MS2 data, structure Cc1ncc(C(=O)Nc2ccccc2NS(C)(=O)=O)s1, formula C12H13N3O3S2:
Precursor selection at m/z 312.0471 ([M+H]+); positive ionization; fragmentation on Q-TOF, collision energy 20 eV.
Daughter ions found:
over 30%: 126.0014,233.0624,312.0478
5 to 30%: 100.0227,134.0480,192.0356,200.0823,216.0592
up to 5%: 98.0069,99.0146,232.0548
Collision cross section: 170.0
